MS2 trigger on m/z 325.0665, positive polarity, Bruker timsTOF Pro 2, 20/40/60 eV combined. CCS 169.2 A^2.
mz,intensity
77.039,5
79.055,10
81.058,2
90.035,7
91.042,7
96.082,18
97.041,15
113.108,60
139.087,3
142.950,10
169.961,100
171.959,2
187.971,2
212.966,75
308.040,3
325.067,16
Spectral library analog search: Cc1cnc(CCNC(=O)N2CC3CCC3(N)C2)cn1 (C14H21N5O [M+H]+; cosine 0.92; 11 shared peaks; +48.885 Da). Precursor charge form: [M+H]+. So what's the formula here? C13H17BrN4O. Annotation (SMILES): N1(C(=O)NCc2ccc(Br)cn2)CC2CCC2(N)C1.
